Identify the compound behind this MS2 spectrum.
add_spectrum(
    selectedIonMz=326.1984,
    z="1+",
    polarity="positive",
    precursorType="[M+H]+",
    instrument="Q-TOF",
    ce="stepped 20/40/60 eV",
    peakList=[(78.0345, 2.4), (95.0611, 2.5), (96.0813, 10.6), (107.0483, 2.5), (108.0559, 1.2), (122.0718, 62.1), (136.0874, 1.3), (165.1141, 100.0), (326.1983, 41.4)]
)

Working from [M+H]+: M = 326.1984 - 1.0073 = 325.1911 Da.
Elemental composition C18H23N5O (+2.7 ppm, RDBE 10), picked from 21 formulas within 10 ppm.
Assigned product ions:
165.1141 C8H13N4+, loss of C10H11NO
122.0718 C6H8N3+, loss of C12H16N2O
96.0813 C6H10N+, loss of C12H14N4O
Portions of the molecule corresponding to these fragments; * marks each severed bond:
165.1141 *CN1CCC(c2nnc[nH]2)CC1
96.0813 *CN1CCC(*)CC1
Verdict: 1-(2-methyl-2,3-dihydro-1H-indol-1-yl)-2-[4-(4H-1,2,4-triazol-3-yl)piperidin-1-yl]ethan-1-one, formula C18H23N5O, SMILES CC1Cc2ccccc2N1C(=O)CN1CCC(c2nnc[nH]2)CC1.
Configuration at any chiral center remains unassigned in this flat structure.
